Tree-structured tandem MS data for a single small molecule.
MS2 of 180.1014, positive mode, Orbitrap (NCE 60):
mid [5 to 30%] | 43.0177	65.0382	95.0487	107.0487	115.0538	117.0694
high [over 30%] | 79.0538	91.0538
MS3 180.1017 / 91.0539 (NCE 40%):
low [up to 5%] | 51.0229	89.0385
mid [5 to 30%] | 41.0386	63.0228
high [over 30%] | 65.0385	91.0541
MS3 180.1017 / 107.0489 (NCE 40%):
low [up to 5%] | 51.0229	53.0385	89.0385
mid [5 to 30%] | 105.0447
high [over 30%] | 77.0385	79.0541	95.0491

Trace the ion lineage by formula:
C10H14NO2+, minus C3H7NO2 gives C7H7+
C10H14NO2+, minus C3H7NO gives C7H7O+
1. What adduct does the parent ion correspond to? [M+H]+
2. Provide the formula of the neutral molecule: C10H13NO2
3. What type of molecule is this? Organic acids and derivatives > Carboxylic acids and derivatives
4. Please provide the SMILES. CCC(N)(C(=O)O)c1ccccc1
5. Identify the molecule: 2-amino-2-phenylbutanoic acid
